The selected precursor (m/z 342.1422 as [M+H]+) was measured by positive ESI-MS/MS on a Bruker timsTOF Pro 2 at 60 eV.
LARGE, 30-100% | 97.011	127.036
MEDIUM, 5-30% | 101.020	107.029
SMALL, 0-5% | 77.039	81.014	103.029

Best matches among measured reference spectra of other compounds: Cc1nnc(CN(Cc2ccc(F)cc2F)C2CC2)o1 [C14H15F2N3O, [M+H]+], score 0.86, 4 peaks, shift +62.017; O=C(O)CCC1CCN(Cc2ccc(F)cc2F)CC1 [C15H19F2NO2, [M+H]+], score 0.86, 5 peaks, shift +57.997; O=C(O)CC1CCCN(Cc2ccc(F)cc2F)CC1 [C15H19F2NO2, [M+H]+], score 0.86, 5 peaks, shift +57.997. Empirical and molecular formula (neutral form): C19H17F2N3O. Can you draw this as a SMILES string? N#Cc1ccc(C(=O)N(Cc2cc(F)ccc2F)C2CCCC2)nc1.
